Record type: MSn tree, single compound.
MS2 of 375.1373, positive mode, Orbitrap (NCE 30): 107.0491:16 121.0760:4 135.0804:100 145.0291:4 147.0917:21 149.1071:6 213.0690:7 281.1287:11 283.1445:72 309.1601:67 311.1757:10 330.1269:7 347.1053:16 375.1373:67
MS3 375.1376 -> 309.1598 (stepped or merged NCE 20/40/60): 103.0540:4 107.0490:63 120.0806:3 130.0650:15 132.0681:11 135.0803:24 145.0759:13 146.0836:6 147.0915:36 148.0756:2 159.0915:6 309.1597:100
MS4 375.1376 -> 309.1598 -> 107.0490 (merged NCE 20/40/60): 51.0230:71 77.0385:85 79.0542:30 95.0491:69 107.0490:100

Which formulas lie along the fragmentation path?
C19H23N2O4S+ -(H2O2S)-> C19H21N2O2+ -(C12H14N2O)-> C7H7O+
Adduct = [M+H]+
Formula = C19H22N2O4S
Smiles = CCOc1ccc(CC(=O)Nc2ccc(N3CCCS3(=O)=O)cc2)cc1
